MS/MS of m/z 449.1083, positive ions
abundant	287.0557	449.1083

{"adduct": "[M+H]+", "formula": "C21H20O11", "class": "Phenylpropanoids and polyketides > Flavonoids > Flavonoid glycosides", "np_class": "Shikimates and Phenylpropanoids / Flavonoids / Flavones", "groups": "phenol, alcohol, glycoside, benzene ring", "smiles": "O=c1cc(-c2ccc(OC3OC(CO)C(O)C(O)C3O)c(O)c2)oc2cc(O)cc(O)c12", "name": "luteolin-4'-o-glucoside", "instrument": "Orbitrap ID-X", "collision_energy": "NCE 20"}
